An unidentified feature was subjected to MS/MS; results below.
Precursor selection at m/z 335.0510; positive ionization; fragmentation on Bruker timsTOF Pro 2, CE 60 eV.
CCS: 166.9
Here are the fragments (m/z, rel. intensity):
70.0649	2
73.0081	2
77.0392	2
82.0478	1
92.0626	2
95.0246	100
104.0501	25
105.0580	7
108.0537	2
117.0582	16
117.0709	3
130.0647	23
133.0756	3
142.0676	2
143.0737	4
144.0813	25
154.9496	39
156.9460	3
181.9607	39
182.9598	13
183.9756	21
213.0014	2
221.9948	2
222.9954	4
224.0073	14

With [M+H]+ as the ion type, we get M = 335.0510 - 1.0073 = 334.0437.
Allowing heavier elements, C14H15BrN4O fits at +2.4 ppm (RDBE 9).
What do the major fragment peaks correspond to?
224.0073 C10H11BrN+, loss of C4H5N3O
183.9756 C7H7BrN+, loss of C7H9N3O
181.9607 C7H5BrN+, loss of C7H11N3O
154.9496 C6H4Br+, loss of C8H12N4O
144.0813 C10H10N+, loss of C4H6BrN3O
130.0647 C9H8N+, loss of C5H8BrN3O
117.0582 C8H7N+, loss of C6H9BrN3O
104.0501 C7H6N+, loss of C7H10BrN3O
95.0246 C4H3N2O+, loss of C10H13BrN2
Each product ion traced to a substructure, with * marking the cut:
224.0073 *C1CCN(c2ccccc2Br)C1
154.9496 *c1ccccc1Br
144.0813 *c1ccccc1N1CCC(*)C1
95.0246 *C(=O)c1cn[nH]c1
Annotation: O=C(NC1CCN(c2ccccc2Br)C1)c1cn[nH]c1, C14H15BrN4O
